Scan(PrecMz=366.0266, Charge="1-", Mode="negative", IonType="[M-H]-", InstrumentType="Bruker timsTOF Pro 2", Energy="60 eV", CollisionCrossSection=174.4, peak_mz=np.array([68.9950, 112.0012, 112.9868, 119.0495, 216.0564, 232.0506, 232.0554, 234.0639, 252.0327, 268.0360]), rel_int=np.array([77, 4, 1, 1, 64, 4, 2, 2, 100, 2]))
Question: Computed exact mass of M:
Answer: 367.0335
Question: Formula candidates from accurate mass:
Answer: C16H9ClF3N3O2 (+0.9 ppm), C18H9NO8 (+2.9 ppm), C22H4F3N3 (-5.1 ppm); 148 CHNOPSFCl formulas within 10 ppm
Question: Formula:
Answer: C16H9ClF3N3O2
Question: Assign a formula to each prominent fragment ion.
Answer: 252.0327 C14H7ClN3-, 232.0506 C14H6N3O-, 216.0564 C14H6N3-, 112.0012 C2HF3NO-, 68.9950 CF3-
Question: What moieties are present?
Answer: amide; benzene ring; trifluoromethyl; aryl chloride
Question: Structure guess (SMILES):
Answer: O=C(Nc1cc(Cl)ccc1-c1nc2ccccc2nc1O)C(F)(F)F
